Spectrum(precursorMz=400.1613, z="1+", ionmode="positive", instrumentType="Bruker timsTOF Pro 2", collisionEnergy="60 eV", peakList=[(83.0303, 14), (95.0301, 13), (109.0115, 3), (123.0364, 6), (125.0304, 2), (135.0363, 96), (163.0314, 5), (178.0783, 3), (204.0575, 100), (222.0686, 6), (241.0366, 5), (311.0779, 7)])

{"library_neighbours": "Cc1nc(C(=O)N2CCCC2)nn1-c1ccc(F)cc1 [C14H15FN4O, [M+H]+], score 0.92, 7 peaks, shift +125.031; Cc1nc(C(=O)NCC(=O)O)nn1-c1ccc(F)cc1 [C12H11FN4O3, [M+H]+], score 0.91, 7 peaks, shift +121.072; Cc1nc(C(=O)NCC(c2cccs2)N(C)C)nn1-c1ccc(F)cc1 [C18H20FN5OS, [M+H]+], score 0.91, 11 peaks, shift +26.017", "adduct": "[M+H]+", "formula": "C20H22FN5OS", "fragments": "311.0779 C16H12FN4S+, 204.0575 C10H7FN3O+, 95.0301 C6H4F+", "smiles": "Cc1nc(C(=O)NCC(c2cccs2)N2CCCC2)nn1-c1ccc(F)cc1"}
